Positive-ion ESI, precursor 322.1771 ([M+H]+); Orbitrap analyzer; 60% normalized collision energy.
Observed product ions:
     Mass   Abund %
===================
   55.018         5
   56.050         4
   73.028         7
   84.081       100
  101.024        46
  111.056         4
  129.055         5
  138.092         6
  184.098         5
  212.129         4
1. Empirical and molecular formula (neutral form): C16H23N3O4
2. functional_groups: ester, amide, piperidine, pyrimidine
3. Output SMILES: CCOC(=O)CCC(=O)N1CCCC(Oc2ccnc(C)n2)C1
